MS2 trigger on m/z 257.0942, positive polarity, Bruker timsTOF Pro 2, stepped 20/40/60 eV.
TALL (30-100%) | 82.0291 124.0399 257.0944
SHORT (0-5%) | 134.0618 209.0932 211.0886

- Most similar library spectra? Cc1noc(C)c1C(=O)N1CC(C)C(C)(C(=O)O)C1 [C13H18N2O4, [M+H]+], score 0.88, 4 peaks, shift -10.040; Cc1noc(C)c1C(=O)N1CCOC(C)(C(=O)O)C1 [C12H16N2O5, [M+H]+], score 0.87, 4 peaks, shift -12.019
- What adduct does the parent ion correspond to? [M+H]+
- Exact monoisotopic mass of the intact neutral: 256.0859
- Candidate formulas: C11H13FN2O4 (+3.9 ppm), C9H18F2N2S2 (-4.0 ppm), C8H18Cl2N4O (+4.5 ppm), C7H12N8OS (+5.6 ppm); 24 CHNOPSFCl formulas within 10 ppm
- What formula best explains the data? C11H13FN2O4
- The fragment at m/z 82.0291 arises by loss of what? C7H10FNO3
- SMILES: C1(F)(C(=O)O)CCN(C(=O)c2c(C)noc2C)C1
